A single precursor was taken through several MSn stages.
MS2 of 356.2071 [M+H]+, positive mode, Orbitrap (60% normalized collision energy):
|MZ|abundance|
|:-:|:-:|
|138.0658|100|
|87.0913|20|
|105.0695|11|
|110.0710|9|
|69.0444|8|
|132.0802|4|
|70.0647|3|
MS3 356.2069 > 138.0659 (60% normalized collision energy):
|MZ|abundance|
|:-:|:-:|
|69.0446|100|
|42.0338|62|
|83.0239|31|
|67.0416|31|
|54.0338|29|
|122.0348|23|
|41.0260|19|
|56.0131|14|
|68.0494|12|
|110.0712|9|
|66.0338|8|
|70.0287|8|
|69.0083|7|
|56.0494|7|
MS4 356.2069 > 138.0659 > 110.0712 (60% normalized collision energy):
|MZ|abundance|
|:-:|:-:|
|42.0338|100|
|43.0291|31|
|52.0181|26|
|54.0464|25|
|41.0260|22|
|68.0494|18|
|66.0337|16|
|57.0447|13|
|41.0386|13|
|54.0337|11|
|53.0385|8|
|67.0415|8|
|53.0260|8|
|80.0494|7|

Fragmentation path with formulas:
C19H26N5O2+ -(C13H18N2O)-> C6H8N3O+ -(CO)-> C5H8N3+
Formula: C19H25N5O2
Smiles: Cc1ccc(CC(=O)N2CCN(C(=O)Nc3cc(C)nn3C)CC2)cc1
